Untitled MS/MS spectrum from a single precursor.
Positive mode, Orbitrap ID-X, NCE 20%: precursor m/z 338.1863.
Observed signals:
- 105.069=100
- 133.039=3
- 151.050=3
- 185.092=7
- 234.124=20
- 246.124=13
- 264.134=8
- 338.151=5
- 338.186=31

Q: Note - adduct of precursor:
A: [M+H]+
Q: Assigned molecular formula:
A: C20H23N3O2
Q: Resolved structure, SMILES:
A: Cc1ccc(Cn2c(=O)n(CCC(C)C)c(=O)c3cccnc32)cc1
